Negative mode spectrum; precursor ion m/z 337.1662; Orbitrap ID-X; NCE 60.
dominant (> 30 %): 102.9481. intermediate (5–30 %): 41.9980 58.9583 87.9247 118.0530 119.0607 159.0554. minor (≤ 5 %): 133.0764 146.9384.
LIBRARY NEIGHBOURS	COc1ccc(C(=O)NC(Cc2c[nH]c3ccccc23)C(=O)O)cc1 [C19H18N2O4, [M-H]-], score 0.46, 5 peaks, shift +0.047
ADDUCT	[M-H]-
FORMULA	C19H22N4O2
